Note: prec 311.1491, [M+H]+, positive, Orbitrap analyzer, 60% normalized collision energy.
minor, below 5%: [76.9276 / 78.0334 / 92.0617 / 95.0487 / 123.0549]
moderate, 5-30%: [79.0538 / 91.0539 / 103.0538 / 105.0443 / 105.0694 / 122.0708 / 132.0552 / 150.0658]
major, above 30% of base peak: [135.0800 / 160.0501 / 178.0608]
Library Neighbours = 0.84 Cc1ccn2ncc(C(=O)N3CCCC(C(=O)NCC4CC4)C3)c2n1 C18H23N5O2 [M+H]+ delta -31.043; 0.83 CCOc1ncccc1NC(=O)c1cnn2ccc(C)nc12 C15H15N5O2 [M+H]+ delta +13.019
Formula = C17H18N4O2
Precursor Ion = C17H19N4O2+
Fragments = 160.0501 C8H6N3O+; 135.0800 C9H11O+; 132.0552 C7H6N3+; 105.0694 C8H9+; 103.0538 C8H7+; 91.0539 C7H7+; 79.0538 C6H7+
Groups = amide, methoxy, benzene ring, pyrazole, pyrimidine
Smiles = COc1cc(C)cc(CNC(=O)c2cnn3ccc(C)nc23)c1
